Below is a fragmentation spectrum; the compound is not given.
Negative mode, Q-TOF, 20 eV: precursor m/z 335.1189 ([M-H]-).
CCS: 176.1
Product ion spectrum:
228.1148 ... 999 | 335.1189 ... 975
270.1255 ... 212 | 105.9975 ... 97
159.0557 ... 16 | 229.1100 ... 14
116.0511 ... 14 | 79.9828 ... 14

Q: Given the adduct [M-H]-, what is the neutral mass? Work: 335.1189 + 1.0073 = 336.1262 Da.
Formula: C15H20N4O3S, +1.7 ppm, RDBE 8 (one of 66 candidates at 10 ppm).
Formulas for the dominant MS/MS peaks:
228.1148 C13H14N3O-, loss of C2H5NO2S
105.9975 C2H4NO2S-, loss of C13H15N3O
Compound: NS(=O)(=O)CCN1CCN(C(=O)c2cc3ccccc3[nH]2)CC1; Formula: C15H20N4O3S
